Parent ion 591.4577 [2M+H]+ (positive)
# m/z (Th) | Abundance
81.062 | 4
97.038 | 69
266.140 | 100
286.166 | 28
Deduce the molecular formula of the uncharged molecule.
C16H29N3O2
What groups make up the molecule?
primary amine, urea, pyrrolidine
What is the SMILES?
CC(C)(CNC(=O)N1CC2CCC2(N)C1)C1CCOCC1
Chemical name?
rac-(1R,5S)-1-amino-N-[2-methyl-2-(oxan-4-yl)propyl]-3-azabicyclo[3.2.0]heptane-3-carboxamide
Which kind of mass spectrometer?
Bruker timsTOF Pro 2
Collision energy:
60 eV
CCS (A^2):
230.1
